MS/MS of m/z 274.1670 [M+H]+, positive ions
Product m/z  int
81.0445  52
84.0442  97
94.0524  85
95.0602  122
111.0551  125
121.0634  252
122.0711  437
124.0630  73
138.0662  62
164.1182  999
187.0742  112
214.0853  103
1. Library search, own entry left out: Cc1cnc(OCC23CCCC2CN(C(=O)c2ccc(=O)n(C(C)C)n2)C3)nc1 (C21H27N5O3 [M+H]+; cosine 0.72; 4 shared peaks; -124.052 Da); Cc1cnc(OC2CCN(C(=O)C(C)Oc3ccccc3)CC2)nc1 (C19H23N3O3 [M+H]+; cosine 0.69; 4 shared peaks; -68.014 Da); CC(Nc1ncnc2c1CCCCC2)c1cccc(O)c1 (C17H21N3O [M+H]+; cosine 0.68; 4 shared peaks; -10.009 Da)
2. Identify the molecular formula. C14H19N5O
3. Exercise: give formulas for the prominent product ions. 214.0853 C11H10N4O+; 164.1182 C9H14N3+; 124.0630 C6H8N2O+; 122.0711 C6H8N3+; 121.0634 C6H7N3+; 111.0551 C5H7N2O+; 95.0602 C5H7N2+; 94.0524 C5H6N2+
4. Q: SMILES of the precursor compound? Cc1cc(=O)[nH]c(CNc2cc(CC(C)C)ncn2)n1
5. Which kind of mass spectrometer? Orbitrap ID-X
6. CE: NCE 60%
